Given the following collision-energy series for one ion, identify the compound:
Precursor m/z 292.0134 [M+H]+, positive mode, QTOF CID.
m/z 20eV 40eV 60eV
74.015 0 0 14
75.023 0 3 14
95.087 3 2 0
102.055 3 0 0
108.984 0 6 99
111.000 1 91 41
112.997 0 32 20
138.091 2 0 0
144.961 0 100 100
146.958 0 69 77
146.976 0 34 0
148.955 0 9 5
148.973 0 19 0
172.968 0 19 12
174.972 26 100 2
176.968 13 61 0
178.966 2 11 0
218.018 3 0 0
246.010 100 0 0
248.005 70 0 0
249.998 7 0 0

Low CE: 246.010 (C10H10Cl2NO2+) most intense. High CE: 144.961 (C6H3Cl2+) most intense.
Q: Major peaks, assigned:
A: 246.010 C10H10Cl2NO2+; 174.972 C7H5Cl2O+; 146.976 C6H5Cl2+; 144.961 C6H3Cl2+; 111.000 C6H4Cl+; 108.984 C6H2Cl+; 75.023 C6H3+; 74.015 C6H2+
Q: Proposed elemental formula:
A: C11H11Cl2NO4
Q: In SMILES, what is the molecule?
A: CC(NC(=O)COc1cc(Cl)cc(Cl)c1)C(=O)O
Q: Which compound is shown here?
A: (2R)-2-[2-(3,5-dichlorophenoxy)acetamido]propanoic acid
